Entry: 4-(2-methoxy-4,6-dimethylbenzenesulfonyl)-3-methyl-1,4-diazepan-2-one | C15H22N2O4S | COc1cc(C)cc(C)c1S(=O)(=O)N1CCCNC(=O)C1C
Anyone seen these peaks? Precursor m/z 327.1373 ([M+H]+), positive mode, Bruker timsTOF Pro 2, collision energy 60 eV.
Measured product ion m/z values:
# Peak m/z, Int. (%)
77.0398, 73
79.0554, 66
84.0820, 3
91.0553, 60
95.0869, 3
99.0931, 2
103.0550, 56
105.0710, 100
107.0500, 3
108.0578, 12
115.0555, 10
119.0502, 7
120.0577, 6
121.0664, 4
122.0737, 4
123.0814, 12
CCS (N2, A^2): 168.3
